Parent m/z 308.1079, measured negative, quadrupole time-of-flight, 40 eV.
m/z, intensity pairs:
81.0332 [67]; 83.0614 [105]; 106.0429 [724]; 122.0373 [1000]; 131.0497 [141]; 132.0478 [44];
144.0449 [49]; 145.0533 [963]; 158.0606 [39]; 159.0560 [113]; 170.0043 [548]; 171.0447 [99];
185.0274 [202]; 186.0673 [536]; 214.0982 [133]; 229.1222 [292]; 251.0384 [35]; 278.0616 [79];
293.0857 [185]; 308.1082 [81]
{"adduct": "[M-H]-", "neutral_mass": "309.1147", "fragments": "293.0857 C13H15N3O3S-, 185.0274 C8H9O3S-, 170.0043 C5H4N3O2S-", "formula": "C14H19N3O3S", "groups": "methoxy; aniline nitrogen; sulfonamide; benzene ring; pyrazole", "smiles": "COc1ccc(S(=O)(=O)Nc2ccnn2C(C)C)cc1C"}
